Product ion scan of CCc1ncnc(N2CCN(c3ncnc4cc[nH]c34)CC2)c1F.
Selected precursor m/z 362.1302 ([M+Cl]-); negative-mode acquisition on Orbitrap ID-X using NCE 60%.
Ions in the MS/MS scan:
**over 30%** 140.062
**5 to 30%** 159.067, 185.082
